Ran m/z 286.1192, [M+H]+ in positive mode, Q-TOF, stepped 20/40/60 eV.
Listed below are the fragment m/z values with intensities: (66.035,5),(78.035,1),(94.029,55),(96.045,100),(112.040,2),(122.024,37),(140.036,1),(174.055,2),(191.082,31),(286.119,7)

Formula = C15H15N3O3
Smiles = O=C(c1cccc(=O)[nH]1)N1CCC(Oc2ccncc2)C1
